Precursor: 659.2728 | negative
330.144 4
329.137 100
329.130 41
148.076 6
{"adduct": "[2M-H]-", "neutral_mass": "330.1402", "formula": "C18H22N2O2S", "precursor_ion": "C36H43N4O4S2-", "fragments": "148.076 C9H10NO-", "groups": "amide; phenol; benzene ring; thiazole", "smiles": "CC(C)(C)c1nc(CC(=O)N2CCc3ccc(O)cc3C2)cs1", "name": "2-(2-tert-butyl-1,3-thiazol-4-yl)-1-(7-hydroxy-1,2,3,4-tetrahydroisoquinolin-2-yl)ethan-1-one", "instrument": "Bruker timsTOF Pro 2", "collision_energy": "stepped 20/40/60 eV", "ccs": "256.4"}
